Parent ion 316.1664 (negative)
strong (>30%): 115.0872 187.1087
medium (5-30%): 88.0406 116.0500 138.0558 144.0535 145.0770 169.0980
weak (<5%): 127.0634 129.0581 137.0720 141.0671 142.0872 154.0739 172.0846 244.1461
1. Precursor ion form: [M-H]-
2. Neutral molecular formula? C17H23N3O3
3. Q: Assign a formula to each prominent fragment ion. 187.1087 C8H15N2O3-; 169.0980 C8H13N2O2-; 145.0770 C9H9N2-; 144.0535 C5H8N2O3-; 138.0558 C7H8NO2-; 116.0500 C8H6N-; 115.0872 C5H11N2O-; 88.0406 C3H6NO2-
4. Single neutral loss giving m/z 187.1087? C9H7N
5. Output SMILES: COCC(=O)NC(C(=O)NCc1cc2ccccc2[nH]1)C(C)C
6. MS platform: Bruker timsTOF Pro 2
7. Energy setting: 40 eV
8. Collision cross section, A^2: 178.5
